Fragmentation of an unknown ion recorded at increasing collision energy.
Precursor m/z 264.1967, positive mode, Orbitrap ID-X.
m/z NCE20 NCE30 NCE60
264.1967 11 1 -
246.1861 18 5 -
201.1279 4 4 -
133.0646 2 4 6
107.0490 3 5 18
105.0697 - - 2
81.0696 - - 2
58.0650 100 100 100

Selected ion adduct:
[M+H]+
Candidate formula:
C16H25NO2
What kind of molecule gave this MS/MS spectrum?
Organic oxygen compounds > Organooxygen compounds > Alcohols and polyols
What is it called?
Desvenlafaxine
Connectivity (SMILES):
CN(C)CC(c1ccc(O)cc1)C1(O)CCCCC1
